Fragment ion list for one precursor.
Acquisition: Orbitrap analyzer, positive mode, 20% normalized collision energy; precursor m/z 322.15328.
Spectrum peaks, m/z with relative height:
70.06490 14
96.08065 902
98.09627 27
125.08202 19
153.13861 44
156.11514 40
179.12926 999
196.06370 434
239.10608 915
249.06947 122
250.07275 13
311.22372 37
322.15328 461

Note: [M+H]+ assumed; M = 322.15328 - 1.0073 = 321.1460 Da.
A 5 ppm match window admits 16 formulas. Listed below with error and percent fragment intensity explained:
C12H16FN9O -0.6 ppm, 94%
C12H24FN5S2 +0.9 ppm, 57%
C14H20ClN7 -2.7 ppm, 94%
C11H23N5O4S -3.3 ppm, 96%
C9H17F2N9O2 -4.1 ppm, 96%
Candidate C14H20ClN7 preferred (-2.7 ppm, RDBE 8); candidates such as C11H23N5O4S achieve the same coverage only with more heteroatom kinds.
Candidate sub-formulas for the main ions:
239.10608 C11H16ClN4+, loss of C3H5N3
196.06370 C9H11ClN3+, loss of C5H10N4
179.12926 C9H15N4+, loss of C5H6ClN3
96.08065 C6H10N+, loss of C8H11ClN6
Bond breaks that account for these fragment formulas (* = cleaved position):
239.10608 *CN1CCC(N(C)c2ncc(Cl)cn2)CC1
179.12926 *C1CCN(Cc2ncnn2C)CC1
96.08065 *CN1CCC(*)CC1
Match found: C14H20ClN7 / CN(c1ncc(Cl)cn1)C1CCN(Cc2ncnn2C)CC1
